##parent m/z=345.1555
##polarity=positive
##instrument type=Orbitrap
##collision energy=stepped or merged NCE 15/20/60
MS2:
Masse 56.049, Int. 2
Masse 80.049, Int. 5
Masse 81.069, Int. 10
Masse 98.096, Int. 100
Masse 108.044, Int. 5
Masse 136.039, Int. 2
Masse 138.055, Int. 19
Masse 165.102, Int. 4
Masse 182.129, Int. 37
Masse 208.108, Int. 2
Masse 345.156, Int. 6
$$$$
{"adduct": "[M+H]+", "candidate_formulas": "C17H20N4O4 (-0.7 ppm), C12H29ClN4OS2 (+3.2 ppm), C16H24O8 (+3.2 ppm), C12H23F3N4O2S (-3.4 ppm); 32 CHNOPSFCl formulas within 5 ppm", "formula": "C17H20N4O4", "fragments": "182.129 C9H16N3O+, 138.055 C7H8NO2+, 98.096 C6H12N+", "smiles": "Cc1noc(C2(NC(=O)Nc3ccc4c(c3)OCO4)CCCCC2)n1"}
